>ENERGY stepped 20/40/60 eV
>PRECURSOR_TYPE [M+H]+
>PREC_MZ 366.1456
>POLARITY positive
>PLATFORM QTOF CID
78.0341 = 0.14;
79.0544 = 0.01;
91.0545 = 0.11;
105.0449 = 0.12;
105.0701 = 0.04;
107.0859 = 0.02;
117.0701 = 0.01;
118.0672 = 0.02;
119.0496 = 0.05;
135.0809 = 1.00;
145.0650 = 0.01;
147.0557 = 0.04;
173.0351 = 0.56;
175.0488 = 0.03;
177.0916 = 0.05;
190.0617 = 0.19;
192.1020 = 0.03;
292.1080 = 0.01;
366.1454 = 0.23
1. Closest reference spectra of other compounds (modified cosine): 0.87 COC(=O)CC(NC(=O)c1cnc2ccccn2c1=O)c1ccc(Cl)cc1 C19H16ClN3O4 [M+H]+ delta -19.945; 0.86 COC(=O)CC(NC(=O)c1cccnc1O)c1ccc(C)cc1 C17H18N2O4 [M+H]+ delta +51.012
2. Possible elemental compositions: C13H24F4NO4P (+1.1 ppm), C20H19N3O4 (+2.1 ppm), C19H22F2NO2P (+7.4 ppm); 87 CHNOPSFCl formulas within 10 ppm
3. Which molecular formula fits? C20H19N3O4
4. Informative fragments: 91.0545 = benzyl/tropylium
5. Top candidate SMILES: COC(=O)CC(NC(=O)c1cnc2ccccn2c1=O)c1ccc(C)cc1
